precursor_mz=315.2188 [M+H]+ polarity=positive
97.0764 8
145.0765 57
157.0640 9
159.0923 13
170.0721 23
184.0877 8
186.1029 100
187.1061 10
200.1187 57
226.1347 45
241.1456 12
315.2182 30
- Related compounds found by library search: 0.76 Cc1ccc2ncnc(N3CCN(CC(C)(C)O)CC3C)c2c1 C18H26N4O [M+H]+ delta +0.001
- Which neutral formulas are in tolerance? C15H27FN4O2 (-0.9 ppm), C18H26N4O (+2.7 ppm), C8H24F2N10O (+4.0 ppm), C15H30N4OS (-8.0 ppm); 13 CHNOPSFCl formulas within 10 ppm
- Anyone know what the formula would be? C18H26N4O
- Note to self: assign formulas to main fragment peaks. 241.1456 C14H17N4+, 226.1347 C14H16N3+, 200.1187 C12H14N3+, 186.1029 C11H12N3+, 184.0877 C11H10N3+, 170.0721 C10H8N3+, 145.0765 C9H9N2+, 97.0764 C5H9N2+
- Identify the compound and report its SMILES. Cc1cccc2ncnc(N3CCN(CC(C)(C)O)C(C)C3)c12
- Instrument: Bruker timsTOF Pro 2
- Energy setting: 40 eV
- CCS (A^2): 178.3
